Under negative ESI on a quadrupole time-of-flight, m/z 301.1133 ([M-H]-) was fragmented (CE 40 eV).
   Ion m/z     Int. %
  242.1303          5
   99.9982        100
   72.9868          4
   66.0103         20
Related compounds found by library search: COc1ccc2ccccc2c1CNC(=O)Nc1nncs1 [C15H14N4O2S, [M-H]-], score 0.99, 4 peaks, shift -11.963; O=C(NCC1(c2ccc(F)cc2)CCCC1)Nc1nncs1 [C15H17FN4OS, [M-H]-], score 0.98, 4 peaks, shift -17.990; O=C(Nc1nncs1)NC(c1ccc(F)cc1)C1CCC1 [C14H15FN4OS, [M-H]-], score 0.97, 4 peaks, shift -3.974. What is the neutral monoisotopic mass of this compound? 302.1201. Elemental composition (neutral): C15H18N4OS. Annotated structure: O=C(Nc1nncs1)NC(c1ccccc1)C1CCCC1. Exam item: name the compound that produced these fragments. 1-[cyclopentyl(phenyl)methyl]-3-(1,3,4-thiadiazol-2-yl)urea.
